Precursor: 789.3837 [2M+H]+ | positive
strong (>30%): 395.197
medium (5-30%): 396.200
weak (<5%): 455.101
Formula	C23H26N2O4
Instrument	Bruker timsTOF Pro 2
Collision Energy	20 eV
Ccs	272.5
